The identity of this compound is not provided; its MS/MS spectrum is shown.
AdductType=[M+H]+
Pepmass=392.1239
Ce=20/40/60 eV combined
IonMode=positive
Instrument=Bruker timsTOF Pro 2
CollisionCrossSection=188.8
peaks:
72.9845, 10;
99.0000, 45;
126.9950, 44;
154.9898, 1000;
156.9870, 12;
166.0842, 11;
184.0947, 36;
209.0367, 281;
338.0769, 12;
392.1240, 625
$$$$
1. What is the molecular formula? C18H21ClF3NO3
2. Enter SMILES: O=C(c1ccc(OC2CCC2)cc1Cl)N1CCCC(O)(C(F)(F)F)CC1
